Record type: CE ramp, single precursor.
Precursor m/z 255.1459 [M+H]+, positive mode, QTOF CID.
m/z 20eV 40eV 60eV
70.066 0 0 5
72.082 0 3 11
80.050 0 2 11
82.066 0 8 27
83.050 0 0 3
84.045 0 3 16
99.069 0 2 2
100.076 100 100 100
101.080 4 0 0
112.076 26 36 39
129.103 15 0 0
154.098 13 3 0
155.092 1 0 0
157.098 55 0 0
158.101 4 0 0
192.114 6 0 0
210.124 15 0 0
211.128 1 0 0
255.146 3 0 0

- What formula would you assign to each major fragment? 210.124 C10H16N3O2+; 157.098 C7H13N2O2+; 154.098 C7H12N3O+; 129.103 C6H13N2O+; 112.076 C6H10NO+; 100.076 C5H10NO+; 84.045 C4H6NO+; 82.066 C5H8N+
- Predicted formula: C11H18N4O3
- In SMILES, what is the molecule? C(c1noc(CC)n1)N1CCOC(C)C1C(N)=O
